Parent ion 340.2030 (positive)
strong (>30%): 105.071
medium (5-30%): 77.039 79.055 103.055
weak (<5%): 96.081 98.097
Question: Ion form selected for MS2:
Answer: [M+H]+
Question: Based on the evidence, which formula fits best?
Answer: C20H25N3O2
Question: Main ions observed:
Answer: 105.071 C8H9+, 79.055 C6H7+, 77.039 C6H5+
Question: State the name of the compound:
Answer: N-({1-[(4-methylphenyl)methyl]piperidin-4-yl}methyl)-6-oxo-1,6-dihydropyridine-2-carboxamide
Question: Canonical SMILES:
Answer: C(=O)(NCC1CCN(Cc2ccc(C)cc2)CC1)c1cccc(=O)[nH]1
Question: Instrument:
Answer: Bruker timsTOF Pro 2
Question: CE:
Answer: 60 eV
Question: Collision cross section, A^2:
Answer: 185.9
